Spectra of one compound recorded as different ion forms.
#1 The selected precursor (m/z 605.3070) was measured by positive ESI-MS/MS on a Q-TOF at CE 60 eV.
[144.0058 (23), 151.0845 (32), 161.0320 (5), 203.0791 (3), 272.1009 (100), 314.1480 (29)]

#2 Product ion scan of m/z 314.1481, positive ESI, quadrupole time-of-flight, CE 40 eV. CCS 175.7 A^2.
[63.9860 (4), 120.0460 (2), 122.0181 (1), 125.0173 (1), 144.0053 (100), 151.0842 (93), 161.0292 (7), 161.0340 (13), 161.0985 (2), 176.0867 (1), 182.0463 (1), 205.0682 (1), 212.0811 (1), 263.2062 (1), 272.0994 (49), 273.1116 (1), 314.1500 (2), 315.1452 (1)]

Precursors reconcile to 291.1589 from 605.3070 as [2M+Na]+; 291.1589 from 314.1481 as [M+Na]+.
Question: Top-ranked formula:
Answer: C15H21N3O3
Question: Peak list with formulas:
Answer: from the [2M+Na]+ precursor, 314.1480 C15H21N3NaO3+, 272.1009 C12H15N3NaO3+, 161.0320 C6H6N2NaO2+, 151.0845 C6H12N2NaO+, 144.0058 C6H3NNaO2+
Question: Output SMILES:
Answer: CC(C)Oc1ncccc1C(=O)NC1CCCCNC1=O
